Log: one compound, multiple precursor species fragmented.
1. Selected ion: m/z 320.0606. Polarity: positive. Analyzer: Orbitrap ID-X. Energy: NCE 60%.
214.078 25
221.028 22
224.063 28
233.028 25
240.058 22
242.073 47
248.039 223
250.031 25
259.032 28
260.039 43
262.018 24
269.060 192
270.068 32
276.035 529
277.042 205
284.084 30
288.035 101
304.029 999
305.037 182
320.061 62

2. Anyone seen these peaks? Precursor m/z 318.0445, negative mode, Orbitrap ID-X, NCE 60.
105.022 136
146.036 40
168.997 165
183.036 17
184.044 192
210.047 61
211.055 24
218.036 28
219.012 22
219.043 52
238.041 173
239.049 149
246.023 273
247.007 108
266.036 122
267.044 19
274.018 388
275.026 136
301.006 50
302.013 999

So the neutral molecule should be 319.0533 from 320.0606 as [M+H]+; 319.0518 from 318.0445 as [M-H]-.
1. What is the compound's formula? C15H11ClFN3O2
2. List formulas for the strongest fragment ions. from the [M+H]+ precursor, 305.037 C14H9ClFN3O2+; 304.029 C14H8ClFN3O2+; 288.035 C14H8ClFN3O+; 276.035 C13H8ClFN3O+; 269.060 C14H8FN3O2+
3. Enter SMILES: COc1cc2ncnc(Nc3ccc(F)c(Cl)c3)c2cc1O
